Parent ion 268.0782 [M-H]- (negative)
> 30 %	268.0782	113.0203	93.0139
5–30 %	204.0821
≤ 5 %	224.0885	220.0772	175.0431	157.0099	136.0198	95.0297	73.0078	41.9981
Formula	C13H13F2NO3
Smiles	O=C(NC1(C(=O)O)CCCC1)c1cc(F)ccc1F
Instrument	Orbitrap ID-X
Collision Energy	merged NCE 20/30/60
